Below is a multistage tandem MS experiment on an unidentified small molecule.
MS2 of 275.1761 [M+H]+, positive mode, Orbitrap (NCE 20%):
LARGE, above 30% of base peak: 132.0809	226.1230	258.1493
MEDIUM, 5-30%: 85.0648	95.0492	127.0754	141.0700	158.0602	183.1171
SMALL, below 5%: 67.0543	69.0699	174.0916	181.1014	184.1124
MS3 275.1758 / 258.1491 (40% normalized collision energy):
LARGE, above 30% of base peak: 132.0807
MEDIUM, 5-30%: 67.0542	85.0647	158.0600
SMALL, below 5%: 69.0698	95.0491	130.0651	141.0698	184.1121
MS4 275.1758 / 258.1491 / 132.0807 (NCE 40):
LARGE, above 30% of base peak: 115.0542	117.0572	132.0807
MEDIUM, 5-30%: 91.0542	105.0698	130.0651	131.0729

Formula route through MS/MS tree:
C16H23N2O2+, minus H3N gives C16H20NO2+, minus C7H10O2 gives C9H10N+
What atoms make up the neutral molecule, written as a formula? C16H22N2O2. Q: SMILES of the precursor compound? C1(NC(=O)CC2(OC)CCC2)Cc2ccccc2C1N.
